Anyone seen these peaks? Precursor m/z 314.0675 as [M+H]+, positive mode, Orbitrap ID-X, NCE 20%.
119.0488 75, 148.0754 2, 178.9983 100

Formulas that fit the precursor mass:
C12H10F3N5S (-2.2 ppm), C17H15NOS2 (+2.3 ppm), C9H17ClN3O5P (+2.5 ppm), C9H11N7O4S (+2.9 ppm), C6H15ClF3N5O2S (+4.8 ppm); 29 CHNOPSFCl formulas within 5 ppm
Which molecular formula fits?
C17H15NOS2
Give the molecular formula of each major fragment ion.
178.9983 C9H7S2+, 119.0488 C8H7O+
Note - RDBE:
11
SMILES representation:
Cc1ccccc1C(=O)NCc1cc(-c2ccsc2)cs1
